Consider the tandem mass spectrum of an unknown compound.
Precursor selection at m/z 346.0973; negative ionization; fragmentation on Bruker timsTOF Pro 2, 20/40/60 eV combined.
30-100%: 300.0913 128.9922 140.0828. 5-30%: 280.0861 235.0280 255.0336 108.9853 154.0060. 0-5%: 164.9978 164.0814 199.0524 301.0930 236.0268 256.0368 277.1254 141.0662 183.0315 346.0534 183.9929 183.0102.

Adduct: [M+HCOO]-
Composition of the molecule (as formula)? C13H17ClFN3O2
Can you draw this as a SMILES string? CC(NC(=O)NCc1ccc(Cl)cc1F)C(=O)N(C)C
Which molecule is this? (2S)-2-({[(4-chloro-2-fluorophenyl)methyl]carbamoyl}amino)-N,N-dimethylpropanamide
